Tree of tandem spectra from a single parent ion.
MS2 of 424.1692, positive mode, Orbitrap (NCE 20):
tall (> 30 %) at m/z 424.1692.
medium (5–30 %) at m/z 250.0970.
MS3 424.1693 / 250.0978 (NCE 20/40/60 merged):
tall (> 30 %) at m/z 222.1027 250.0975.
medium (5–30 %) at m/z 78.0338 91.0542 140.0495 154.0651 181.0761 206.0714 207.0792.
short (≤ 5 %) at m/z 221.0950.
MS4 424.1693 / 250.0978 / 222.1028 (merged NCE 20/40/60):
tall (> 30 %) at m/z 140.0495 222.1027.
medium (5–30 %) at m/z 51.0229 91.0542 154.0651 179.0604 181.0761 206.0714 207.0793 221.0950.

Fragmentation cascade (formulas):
C21H20F2N7O+, minus C6H8F2N4 gives C15H12N3O+, minus CO gives C14H12N3+
Ionized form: [M+H]+
What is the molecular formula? C21H19F2N7O
Structure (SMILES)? Cc1nn(C)c2nc(-c3ccccc3)cc(C(=O)N3CCn4c(nnc4C(F)F)C3)c12
